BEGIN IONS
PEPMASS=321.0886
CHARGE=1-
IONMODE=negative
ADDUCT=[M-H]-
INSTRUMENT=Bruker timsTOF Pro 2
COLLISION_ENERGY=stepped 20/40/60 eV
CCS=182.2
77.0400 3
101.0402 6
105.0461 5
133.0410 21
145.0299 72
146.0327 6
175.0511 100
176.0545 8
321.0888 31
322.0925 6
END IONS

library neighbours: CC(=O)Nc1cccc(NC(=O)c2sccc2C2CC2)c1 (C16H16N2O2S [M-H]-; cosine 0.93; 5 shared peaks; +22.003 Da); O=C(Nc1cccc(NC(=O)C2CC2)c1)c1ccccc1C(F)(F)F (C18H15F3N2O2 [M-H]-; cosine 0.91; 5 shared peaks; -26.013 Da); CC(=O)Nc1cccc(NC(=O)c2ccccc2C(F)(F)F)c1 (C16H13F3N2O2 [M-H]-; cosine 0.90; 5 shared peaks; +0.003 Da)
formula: C18H14N2O4
fragments: 175.0511 C9H7N2O2-; 145.0299 C9H5O2-; 133.0410 C7H5N2O-
groups: amide, benzene ring
smiles: CC(=O)Nc1ccc(NC(=O)c2cc(=O)c3ccccc3o2)cc1
